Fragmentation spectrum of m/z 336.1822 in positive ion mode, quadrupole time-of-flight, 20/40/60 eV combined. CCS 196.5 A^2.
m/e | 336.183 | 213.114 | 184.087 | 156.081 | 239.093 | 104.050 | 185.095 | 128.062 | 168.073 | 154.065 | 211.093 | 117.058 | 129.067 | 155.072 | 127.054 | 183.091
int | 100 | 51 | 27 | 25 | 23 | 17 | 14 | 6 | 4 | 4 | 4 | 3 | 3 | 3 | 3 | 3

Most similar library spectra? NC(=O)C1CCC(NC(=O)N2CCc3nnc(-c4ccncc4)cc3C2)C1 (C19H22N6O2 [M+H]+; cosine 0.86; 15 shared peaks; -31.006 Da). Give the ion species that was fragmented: [M+H]+. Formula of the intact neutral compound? C19H21N5O. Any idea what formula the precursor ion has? C19H22N5O+. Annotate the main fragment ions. 239.093 C13H11N4O+; 213.114 C12H13N4+; 184.087 C11H10N3+; 104.050 C7H6N+. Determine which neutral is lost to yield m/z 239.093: C6H11N. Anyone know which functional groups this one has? urea, pyridine. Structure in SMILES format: O=C(NC1CC=CCC1)N1CCc2nnc(-c3ccncc3)cc2C1.
